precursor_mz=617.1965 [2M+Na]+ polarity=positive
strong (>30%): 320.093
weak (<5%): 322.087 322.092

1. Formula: C14H19NO4S
2. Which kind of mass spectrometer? Bruker timsTOF Pro 2
3. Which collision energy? stepped 20/40/60 eV
4. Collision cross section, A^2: 246.5
